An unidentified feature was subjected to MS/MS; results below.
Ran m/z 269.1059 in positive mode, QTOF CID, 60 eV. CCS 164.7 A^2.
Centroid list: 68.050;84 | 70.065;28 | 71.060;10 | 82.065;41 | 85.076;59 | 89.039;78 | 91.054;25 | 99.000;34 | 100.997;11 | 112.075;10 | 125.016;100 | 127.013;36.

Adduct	[M+H]+
Diagnostic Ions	125.016 = chlorobenzyl, 70.065 = pyrrolinium (proline/pyrrolidine immonium)
Formula	C13H17ClN2O2
Groups	amide; primary amine; benzene ring; pyrrolidine; aryl chloride
Smiles	Cc1cc(Cl)ccc1OCC(=O)N1CCC(N)C1
